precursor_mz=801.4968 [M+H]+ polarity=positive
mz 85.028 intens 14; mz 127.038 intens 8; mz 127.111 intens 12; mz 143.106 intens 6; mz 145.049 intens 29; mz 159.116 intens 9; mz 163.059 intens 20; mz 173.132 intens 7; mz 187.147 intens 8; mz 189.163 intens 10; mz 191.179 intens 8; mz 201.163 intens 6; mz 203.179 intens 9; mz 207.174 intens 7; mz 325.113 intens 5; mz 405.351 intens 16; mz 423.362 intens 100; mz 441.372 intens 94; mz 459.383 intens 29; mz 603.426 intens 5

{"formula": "C42H72O14", "fragments": "441.372 C30H49O2+; 423.362 C30H47O+; 145.049 C6H9O4+", "groups": "alcohol, glycoside, steroid-type tetracycle", "smiles": "CC(CCC(O)C(C)(C)O)C1CCC2(C)C3CC=C4C(CCC(OC5OC(COC6OC(CO)C(O)C(O)C6O)C(O)C(O)C5O)C4(C)C)C3(C)C(O)CC12C", "name": "Mogroside II-A2", "instrument": "Orbitrap ID-X", "collision_energy": "NCE 20"}
